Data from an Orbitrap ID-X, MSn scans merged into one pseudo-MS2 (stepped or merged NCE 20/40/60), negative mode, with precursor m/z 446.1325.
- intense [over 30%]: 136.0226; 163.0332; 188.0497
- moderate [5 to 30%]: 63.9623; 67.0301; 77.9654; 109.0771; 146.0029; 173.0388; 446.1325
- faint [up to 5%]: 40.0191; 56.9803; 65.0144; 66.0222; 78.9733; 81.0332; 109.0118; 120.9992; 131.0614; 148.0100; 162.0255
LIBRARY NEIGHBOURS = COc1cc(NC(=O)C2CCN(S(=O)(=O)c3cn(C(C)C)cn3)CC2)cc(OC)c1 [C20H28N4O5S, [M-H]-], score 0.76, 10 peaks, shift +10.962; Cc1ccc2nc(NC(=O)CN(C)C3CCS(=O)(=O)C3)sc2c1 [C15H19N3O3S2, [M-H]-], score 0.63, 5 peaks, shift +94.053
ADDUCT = [M-H]-
CANDIDATE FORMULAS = C20H25N5O3S2 (-0.2 ppm), C13H27Cl2N7O6 (-0.5 ppm), C30H22ClNO (+1.8 ppm), C21H23F5NO2P (+2.5 ppm), C15H29NO12S (-2.8 ppm); 118 CHNOPSFCl formulas within 5 ppm
FORMULA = C20H25N5O3S2
FRAGMENTS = 188.0497 C6H10N3O2S-, 173.0388 C6H9N2O2S-, 163.0332 C8H7N2S-, 136.0226 C7H6NS-, 109.0771 C6H9N2-
SMILES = Cc1ccc2nc(NC(=O)C3CCN(S(=O)(=O)c4cn(C(C)C)cn4)CC3)sc2c1
NAME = N-(6-METHYL-1,3-BENZOTHIAZOL-2-YL)-1-{[1-(PROPAN-2-YL)-1H-IMIDAZOL-4-YL]SULFONYL}PIPERIDINE-4-CARBOXAMIDE
